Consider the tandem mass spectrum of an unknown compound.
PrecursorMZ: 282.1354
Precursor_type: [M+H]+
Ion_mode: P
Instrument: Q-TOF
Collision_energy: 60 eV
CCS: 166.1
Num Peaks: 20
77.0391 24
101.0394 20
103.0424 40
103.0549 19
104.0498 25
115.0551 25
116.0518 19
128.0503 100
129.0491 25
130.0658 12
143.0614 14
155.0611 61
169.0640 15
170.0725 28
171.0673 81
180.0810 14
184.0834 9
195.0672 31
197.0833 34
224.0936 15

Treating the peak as [M+H]+ leaves a neutral of 282.1354 - 1.0073 = 281.1281 Da.
Within 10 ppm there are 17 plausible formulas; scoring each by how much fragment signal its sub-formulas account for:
C15H15N5O +1.6 ppm, 91%
C13H20N3O2P -4.2 ppm, 69%
C14H19NO5 +6.4 ppm, 53%
The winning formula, C15H15N5O, shows a +1.6 ppm deviation and RDBE 11.
Diagnostic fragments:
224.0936 C12H10N5+, loss of C3H6O
197.0833 C11H9N4+, loss of C4H7NO
195.0672 C11H7N4+, loss of C4H9NO
171.0673 C9H7N4+, loss of C6H9NO
77.0391 C6H5+, loss of C9H11N5O; phenyl
Substructures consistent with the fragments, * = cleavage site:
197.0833 *c1cc(-c2ccccc2)nc2ncnn12
195.0672 *c1cc(-c2ccccc2)nc2ncnn12
77.0391 *c1ccccc1
Taken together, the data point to OC1CCN(c2cc(-c3ccccc3)nc3ncnn23)C1 (C15H15N5O).
